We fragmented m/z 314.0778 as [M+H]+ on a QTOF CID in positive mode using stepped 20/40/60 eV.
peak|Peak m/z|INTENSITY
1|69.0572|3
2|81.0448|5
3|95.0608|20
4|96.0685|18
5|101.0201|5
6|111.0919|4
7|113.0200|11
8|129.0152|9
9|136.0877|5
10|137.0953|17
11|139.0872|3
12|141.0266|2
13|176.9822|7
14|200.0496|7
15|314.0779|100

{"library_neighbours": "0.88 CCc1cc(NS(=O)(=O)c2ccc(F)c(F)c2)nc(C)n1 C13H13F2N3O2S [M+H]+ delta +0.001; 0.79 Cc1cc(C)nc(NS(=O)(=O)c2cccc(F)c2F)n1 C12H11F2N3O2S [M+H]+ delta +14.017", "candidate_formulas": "C9H17Cl2N5O3 (-1.0 ppm), C13H13F2N3O2S (+2.8 ppm), C9H12N7O4P (+5.4 ppm); 58 CHNOPSFCl formulas within 10 ppm", "formula": "C13H13F2N3O2S", "precursor_ion": "C13H14F2N3O2S+", "fragments": "200.0496 C7H10N3O2S+; 176.9822 C6H3F2O2S+; 113.0200 C6H3F2+; 95.0608 C5H7N2+", "smiles": "CCc1cc(NS(=O)(=O)c2ccc(F)cc2F)nc(C)n1"}
